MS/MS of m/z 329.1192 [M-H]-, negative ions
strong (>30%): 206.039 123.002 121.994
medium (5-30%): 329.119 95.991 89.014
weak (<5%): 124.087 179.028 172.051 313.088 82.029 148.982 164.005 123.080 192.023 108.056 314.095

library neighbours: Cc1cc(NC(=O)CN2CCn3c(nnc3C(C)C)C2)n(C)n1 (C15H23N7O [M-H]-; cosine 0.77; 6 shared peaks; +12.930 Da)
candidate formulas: C17H21F3OS (-0.1 ppm), C15H18N6OS (+0.6 ppm), C11H20F2N2O7 (+7.9 ppm); 62 CHNOPSFCl formulas within 10 ppm
formula: C15H18N6OS
fragments: 206.039 C9H8N3OS-, 123.002 C5H3N2S-, 121.994 C5H2N2S-
smiles: CC(C)c1nnc2n1CCN(CC(=O)Nc1sccc1C#N)C2
instrument: Bruker timsTOF Pro 2
collision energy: 40 eV
ccs: 181.5
